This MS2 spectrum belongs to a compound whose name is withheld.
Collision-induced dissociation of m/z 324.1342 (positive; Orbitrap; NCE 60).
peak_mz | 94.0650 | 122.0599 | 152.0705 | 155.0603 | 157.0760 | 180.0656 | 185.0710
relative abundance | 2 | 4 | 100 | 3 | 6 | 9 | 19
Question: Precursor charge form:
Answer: [M+H]+
Question: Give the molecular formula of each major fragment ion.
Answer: 185.0710 C11H9N2O+, 180.0656 C9H10NO3+, 157.0760 C10H9N2+, 152.0705 C8H10NO2+, 122.0599 C7H8NO+
Question: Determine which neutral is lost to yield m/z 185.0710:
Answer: C7H9NO2
Question: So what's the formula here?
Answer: C18H17N3O3
Question: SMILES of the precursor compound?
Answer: Cc1cc(=O)c(OCC(=O)Nc2cccc3cccnc23)cn1C
